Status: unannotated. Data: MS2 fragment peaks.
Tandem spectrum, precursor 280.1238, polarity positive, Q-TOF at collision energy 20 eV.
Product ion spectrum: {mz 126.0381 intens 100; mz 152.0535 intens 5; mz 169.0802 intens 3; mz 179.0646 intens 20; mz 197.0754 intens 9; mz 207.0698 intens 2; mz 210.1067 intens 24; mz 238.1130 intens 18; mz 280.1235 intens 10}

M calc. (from [M+H]+): 280.1238 - 1.0073 = 279.1165 Da
Against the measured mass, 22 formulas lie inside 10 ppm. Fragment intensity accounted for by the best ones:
C9H18FN5O2S 0.0 ppm, 65%
C10H22N3O2PS -1.8 ppm, 78%
C12H17N5OS +4.1 ppm, 99%
C9H21N5OS2 -8.0 ppm, 57%
Assigned: C12H17N5OS; ppm error +4.1; rings + double bonds 7.
Proposed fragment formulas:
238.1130 C10H16N5S+, loss of ketene (C2H2O)
126.0381 C6H8NS+, loss of C6H10N4O
With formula C12H17N5OS, the structure that explains the spectrum is CCc1nc(Cn2cc(CN(C)C(C)=O)nn2)cs1.
